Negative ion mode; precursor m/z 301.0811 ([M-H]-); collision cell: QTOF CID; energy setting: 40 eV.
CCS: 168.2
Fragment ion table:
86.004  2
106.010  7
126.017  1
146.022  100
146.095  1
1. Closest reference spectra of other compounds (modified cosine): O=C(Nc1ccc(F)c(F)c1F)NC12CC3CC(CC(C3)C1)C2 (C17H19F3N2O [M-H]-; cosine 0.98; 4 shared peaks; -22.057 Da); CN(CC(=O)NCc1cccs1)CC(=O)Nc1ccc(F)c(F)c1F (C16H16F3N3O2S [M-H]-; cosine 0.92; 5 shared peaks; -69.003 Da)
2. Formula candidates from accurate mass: C13H13F3N2O3 (+1.8 ppm), C12H24Cl2O2S (+3.2 ppm), C7H14F3N6O2P (+5.2 ppm), C21H12F2 (-7.7 ppm), C13H19ClN2O2S (+9.3 ppm); 52 CHNOPSFCl formulas within 10 ppm
3. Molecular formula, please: C13H13F3N2O3
4. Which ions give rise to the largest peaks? 146.022 C6H3F3N-; 106.010 C6HFN-
5. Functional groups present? amide, benzene ring, aryl fluoride
6. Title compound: N'-(oxan-4-yl)-N-(3,4,5-trifluorophenyl)ethanediamide
7. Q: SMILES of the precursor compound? c1c(NC(=O)C(=O)NC2CCOCC2)cc(F)c(F)c1F
